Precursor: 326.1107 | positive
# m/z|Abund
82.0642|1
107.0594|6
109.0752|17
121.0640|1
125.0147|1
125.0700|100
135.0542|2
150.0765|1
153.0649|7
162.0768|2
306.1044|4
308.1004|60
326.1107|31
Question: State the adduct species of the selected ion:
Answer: [M+H]+
Question: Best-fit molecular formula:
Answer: C15H14F3N3O2
Question: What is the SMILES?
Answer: COc1ccc(C(F)(F)F)cc1NC(=O)c1nc(C)cc(C)n1
Question: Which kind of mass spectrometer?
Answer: Orbitrap ID-X
Question: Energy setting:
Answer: NCE 30%
